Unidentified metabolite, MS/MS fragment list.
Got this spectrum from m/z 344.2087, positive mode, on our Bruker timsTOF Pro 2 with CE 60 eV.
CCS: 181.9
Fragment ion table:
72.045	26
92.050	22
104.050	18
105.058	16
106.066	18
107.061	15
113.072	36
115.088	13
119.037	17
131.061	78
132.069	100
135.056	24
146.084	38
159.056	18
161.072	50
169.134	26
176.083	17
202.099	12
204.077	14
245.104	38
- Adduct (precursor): [M+H]+
- Neutral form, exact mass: 343.2008
- Assign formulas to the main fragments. 245.104 C12H13N4O2+; 169.134 C9H17N2O+; 161.072 C9H9N2O+; 132.069 C8H8N2+; 131.061 C8H7N2+; 113.072 C5H9N2O+; 92.050 C6H6N+; 72.045 C3H6NO+
- m/z 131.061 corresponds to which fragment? C8H7N2+
- Fragment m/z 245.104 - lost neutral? C6H13N
- Predicted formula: C18H25N5O2
- Sum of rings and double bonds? 9
- Which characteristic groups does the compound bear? amide; urea; pyridine; piperazine; imidazole
- Top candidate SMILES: Cc1ncc2ccc(C(=O)N3CCN(C(=O)N(C)C)CC3(C)C)cn12
